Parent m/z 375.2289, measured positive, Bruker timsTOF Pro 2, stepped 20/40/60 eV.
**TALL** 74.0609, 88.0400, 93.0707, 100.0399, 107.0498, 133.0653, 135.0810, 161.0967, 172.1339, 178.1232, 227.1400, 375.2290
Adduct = [M+H]+
Precursor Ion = C21H31N2O4+
Formula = C21H30N2O4
Groups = urea; benzene ring
Smiles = CCOc1ccc(C2CC2NC(=O)N2CCOC3(CCOCC3)CC2)cc1
